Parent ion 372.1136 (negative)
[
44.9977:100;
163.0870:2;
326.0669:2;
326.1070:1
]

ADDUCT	[M+HCOO]-
FORMULA	C16H17N5OS
SMILES	CN(C)c1cccc(C(=O)NCc2cn(-c3ccsc3)nn2)c1
INSTRUMENT	Orbitrap ID-X
COLLISION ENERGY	15% (normalized)
